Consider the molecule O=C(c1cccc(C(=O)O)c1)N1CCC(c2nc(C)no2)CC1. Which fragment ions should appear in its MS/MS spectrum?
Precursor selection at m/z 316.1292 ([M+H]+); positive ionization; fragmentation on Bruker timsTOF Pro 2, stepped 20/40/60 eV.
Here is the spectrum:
149.0240 ... 100
316.1298 ... 32
121.0292 ... 27
298.1196 ... 17
93.0340 ... 3
